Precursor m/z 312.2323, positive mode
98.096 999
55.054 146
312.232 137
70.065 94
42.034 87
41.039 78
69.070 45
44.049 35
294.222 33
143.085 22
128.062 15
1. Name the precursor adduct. [M+H]+
2. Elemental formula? C21H29NO
3. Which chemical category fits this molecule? Amines
4. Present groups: alcohol; tertiary amine; benzene ring; piperidine
5. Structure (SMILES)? OC(CCN1CCCCC1)(c1ccccc1)C1CC2C=CC1C2
6. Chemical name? biperiden
7. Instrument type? Orbitrap ID-X, MSn scans merged into one pseudo-MS2
8. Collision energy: NCE 20/30/40/60 merged
